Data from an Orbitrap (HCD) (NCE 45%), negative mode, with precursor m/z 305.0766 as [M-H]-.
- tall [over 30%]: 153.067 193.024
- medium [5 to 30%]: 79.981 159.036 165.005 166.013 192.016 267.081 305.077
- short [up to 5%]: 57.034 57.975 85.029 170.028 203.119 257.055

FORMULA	C15H15FN2O2S
FRAGMENTS	193.024 C9H6FN2S-, 192.016 C9H5FN2S-, 85.029 C4H5O2-
SMILES	CC1OCCC1C(=O)Nc1ncc(-c2ccc(F)cc2)s1
